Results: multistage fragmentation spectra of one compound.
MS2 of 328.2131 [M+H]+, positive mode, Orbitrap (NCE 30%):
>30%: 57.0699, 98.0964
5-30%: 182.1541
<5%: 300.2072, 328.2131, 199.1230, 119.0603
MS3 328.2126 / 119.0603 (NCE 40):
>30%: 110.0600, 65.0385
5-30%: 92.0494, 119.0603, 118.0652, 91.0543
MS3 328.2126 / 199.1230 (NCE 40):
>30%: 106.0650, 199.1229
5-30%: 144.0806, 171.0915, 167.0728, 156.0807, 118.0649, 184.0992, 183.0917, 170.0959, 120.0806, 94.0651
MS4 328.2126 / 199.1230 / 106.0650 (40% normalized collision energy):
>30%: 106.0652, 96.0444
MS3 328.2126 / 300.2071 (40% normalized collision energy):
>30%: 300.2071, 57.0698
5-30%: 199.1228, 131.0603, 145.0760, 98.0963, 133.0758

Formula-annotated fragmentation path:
C18H26N5O+, minus C11H19N3O gives C7H7N2+
C18H26N5O+, minus N2 gives C18H26N3O+
{"formula": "C18H25N5O", "smiles": "n1ccccc1-c1cn(CC2CCN(C(=O)C(C)(C)C)CC2)nn1"}
